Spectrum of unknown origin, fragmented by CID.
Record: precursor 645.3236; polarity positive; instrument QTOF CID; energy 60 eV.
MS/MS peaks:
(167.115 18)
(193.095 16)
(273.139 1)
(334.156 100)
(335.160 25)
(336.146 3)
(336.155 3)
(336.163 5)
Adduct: [2M+Na]+
Precursor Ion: C30H50N6NaO4S2+
Fragments: 334.156 C15H25N3NaO2S+; 193.095 C8H14N2NaO2+; 167.115 C7H16N2NaO+
Formula: C15H25N3O2S
Smiles: CCC(C)NC(=O)C(C)NC(=O)NCc1ccc(CC)s1
Name: N-(butan-2-yl)-2-({[(5-ethylthiophen-2-yl)methyl]carbamoyl}amino)propanamide
